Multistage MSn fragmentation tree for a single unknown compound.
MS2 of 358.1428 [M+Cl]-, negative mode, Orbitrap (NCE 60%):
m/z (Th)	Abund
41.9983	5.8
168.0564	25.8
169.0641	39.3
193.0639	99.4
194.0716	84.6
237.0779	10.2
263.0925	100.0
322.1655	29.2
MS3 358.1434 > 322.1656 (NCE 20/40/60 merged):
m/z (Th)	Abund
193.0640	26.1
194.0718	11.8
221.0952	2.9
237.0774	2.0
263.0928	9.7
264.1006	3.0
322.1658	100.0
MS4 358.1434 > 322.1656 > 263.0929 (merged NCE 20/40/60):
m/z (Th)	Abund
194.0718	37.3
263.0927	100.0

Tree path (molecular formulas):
C18H21ClN5O- -(ClH)-> C18H20N5O- -(C3H9N)-> C15H11N4O-
Question: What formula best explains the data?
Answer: C18H21N5O
Question: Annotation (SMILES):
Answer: CC(CN(C)C)NC(=O)c1cccc2[nH]c(-c3ccncc3)nc12
